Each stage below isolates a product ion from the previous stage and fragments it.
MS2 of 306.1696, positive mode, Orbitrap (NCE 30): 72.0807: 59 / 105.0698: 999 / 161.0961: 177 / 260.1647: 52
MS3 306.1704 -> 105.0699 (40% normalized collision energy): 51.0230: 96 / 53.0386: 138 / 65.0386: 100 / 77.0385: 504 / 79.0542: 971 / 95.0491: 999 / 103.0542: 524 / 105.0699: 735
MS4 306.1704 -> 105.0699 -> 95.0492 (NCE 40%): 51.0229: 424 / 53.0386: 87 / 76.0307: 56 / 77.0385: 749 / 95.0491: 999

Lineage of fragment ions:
C17H24NO4+ -(C9H15NO4)-> C8H9+
Adduct: [M+H]+. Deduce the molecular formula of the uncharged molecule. C17H23NO4. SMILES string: CCCN(Cc1ccc(C)cc1)C(=O)C1CCC(C(=O)O)O1.
